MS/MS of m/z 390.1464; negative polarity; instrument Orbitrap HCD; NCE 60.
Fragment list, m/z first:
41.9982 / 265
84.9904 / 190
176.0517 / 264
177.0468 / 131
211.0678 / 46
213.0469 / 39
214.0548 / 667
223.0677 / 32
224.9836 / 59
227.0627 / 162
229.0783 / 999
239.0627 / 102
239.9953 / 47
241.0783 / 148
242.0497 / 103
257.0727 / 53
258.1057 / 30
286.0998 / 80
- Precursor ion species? [M-H]-
- What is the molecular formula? C19H22FN3O5
- Annotated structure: CCOC(=O)N1CCC(Nc2c(C(=O)OC)c(=O)[nH]c3ccc(F)cc23)CC1
- Name: METHYL 4-{[1-(ETHOXYCARBONYL)PIPERIDIN-4-YL]AMINO}-6-FLUORO-2-OXO-1,2-DIHYDROQUINOLINE-3-CARBOXYLATE
